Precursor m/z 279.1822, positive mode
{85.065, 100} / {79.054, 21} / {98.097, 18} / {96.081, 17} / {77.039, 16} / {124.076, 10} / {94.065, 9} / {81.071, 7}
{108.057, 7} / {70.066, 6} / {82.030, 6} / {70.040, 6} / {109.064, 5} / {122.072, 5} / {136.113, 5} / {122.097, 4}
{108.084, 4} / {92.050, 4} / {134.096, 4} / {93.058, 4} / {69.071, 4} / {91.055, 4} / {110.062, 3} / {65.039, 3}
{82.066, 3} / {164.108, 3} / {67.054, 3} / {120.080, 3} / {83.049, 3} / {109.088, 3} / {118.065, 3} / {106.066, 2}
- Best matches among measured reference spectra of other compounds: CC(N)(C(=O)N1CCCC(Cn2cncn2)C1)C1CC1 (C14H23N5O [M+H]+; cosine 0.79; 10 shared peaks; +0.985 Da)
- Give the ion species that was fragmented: [M+H]+
- What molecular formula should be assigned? C14H22N4O2
- Fragmentation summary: 98.097 C6H12N+; 96.081 C6H10N+; 85.065 C5H9O+; 79.054 C6H7+; 77.039 C6H5+
- Deduced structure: COC1(C(=O)N2CCCC(Cn3cncn3)C2)CCC1
- Can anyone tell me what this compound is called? 1-(1-methoxycyclobutanecarbonyl)-3-[(1H-1,2,4-triazol-1-yl)methyl]piperidine
- Which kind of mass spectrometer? Bruker timsTOF Pro 2
- Collision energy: 60 eV
- Collision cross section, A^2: 165.3
